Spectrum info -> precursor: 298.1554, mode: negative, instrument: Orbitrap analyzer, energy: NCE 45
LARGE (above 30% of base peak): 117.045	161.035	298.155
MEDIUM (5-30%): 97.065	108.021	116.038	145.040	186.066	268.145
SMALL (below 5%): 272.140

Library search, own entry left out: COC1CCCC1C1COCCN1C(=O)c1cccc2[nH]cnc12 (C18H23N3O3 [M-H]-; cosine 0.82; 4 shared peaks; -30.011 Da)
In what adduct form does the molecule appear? [M-H]-
Formula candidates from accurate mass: C12H21F4N3O (+2.0 ppm), C17H21N3O2 (-2.3 ppm), C10H18FN9O (+2.8 ppm), C10H26FN5S2 (+4.4 ppm); 11 CHNOPSFCl formulas within 5 ppm
Write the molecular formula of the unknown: C17H21N3O2
Formula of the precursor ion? C17H20N3O2-
What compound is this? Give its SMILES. O=C(c1cccc2[nH]cnc12)N1CCOCC2(CCCC2)C1
